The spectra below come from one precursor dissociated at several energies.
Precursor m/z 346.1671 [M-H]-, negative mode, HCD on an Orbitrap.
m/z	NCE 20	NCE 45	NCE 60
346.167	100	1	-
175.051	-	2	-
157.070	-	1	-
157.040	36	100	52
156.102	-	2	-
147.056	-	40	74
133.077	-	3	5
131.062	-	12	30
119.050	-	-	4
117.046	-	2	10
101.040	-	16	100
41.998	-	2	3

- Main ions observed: 157.040 C9H5N2O-; 147.056 C8H7N2O-; 131.062 C8H7N2-; 117.046 C7H5N2-
- So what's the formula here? C20H21N5O
- 2D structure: O=C(Cc1[nH]nc2ccccc12)N1Cc2ncccc2N2CCCC2C1
